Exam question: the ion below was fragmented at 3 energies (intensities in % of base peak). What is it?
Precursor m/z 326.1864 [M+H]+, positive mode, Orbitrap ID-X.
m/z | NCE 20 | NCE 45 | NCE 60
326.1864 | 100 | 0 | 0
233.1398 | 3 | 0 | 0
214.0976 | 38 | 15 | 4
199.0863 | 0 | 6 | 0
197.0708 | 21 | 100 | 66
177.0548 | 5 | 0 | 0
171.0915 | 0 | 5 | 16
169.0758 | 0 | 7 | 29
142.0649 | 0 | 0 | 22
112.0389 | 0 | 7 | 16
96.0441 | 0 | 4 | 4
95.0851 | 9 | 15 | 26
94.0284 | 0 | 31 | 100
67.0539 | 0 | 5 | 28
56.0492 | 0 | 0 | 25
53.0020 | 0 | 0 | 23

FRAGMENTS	214.0976 C12H12N3O+, 197.0708 C12H9N2O+, 171.0915 C11H11N2+, 169.0758 C11H9N2+, 95.0851 C7H11+, 67.0539 C5H7+, 56.0492 C3H6N+, 53.0020 C3HO+
FORMULA	C19H23N3O2
SMILES	Cc1nc(-c2ccccc2)ncc1C(=O)NC1CCC(CO)CC1
